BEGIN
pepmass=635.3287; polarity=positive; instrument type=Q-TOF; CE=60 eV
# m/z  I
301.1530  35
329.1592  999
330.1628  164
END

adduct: [2M+Na]+
formula: C15H22N4O3
name: 4-[3-(oxolan-2-yl)morpholine-4-carbonyl]-4,5,6,7-tetrahydro-1H-1,2,3-benzotriazole
smiles: O=C(C1CCCc2[nH]nnc21)N1CCOCC1C1CCCO1
